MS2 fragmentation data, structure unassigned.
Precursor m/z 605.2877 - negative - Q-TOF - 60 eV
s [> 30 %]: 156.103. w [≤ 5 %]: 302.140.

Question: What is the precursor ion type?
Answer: [2M-H]-
Question: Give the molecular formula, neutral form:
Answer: C17H21NO4
Question: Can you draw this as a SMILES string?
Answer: O=C(O)CCC1CCCN(C(=O)C2COc3ccccc32)C1
